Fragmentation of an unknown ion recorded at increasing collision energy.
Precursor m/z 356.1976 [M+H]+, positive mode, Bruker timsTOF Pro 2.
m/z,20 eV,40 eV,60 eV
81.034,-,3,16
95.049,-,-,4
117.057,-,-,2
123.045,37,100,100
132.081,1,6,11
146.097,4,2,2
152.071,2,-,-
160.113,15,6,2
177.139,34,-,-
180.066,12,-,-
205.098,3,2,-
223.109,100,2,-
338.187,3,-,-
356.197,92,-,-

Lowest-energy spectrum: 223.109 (C11H15N2O3+) on top. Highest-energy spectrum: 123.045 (C7H7O2+) on top.
Question: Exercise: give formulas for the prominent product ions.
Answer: 223.109 C11H15N2O3+; 180.066 C9H10NO3+; 177.139 C11H17N2+; 160.113 C11H14N+; 132.081 C9H10N+; 123.045 C7H7O2+; 81.034 C5H5O+
Question: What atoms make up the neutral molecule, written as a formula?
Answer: C20H25N3O3
Question: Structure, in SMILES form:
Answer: C(CNC(=O)CNC(=O)c1cc(C)oc1C)N1CCCc2ccccc21
